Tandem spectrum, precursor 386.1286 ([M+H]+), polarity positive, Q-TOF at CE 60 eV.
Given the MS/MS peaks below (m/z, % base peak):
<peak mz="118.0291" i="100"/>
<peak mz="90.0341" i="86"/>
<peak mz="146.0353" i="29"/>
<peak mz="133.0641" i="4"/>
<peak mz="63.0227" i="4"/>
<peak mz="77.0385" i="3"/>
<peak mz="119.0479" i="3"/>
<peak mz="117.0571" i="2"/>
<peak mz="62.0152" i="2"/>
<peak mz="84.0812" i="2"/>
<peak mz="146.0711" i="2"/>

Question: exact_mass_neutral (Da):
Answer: 385.1209
Question: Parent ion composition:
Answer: C18H20N5O3S+
Question: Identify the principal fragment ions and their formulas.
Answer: 146.0353 C7H4N3O+, 90.0341 C6H4N+, 77.0385 C6H5+, 63.0227 C5H3+
Question: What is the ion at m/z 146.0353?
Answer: C7H4N3O+
Question: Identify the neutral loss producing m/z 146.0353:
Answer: C11H16N2O2S
Question: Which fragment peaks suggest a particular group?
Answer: 77.0385 = phenyl
Question: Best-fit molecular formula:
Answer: C18H19N5O3S
Question: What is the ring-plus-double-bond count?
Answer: 12
Question: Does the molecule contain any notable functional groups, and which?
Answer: amide, sulfonamide, benzene ring, piperidine
Question: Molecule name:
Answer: N-[1-(1H-1,2,3-benzotriazole-5-carbonyl)piperidin-4-yl]benzenesulfonamide
Question: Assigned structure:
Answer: O=C(c1ccc2[nH]nnc2c1)N1CCC(NS(=O)(=O)c2ccccc2)CC1
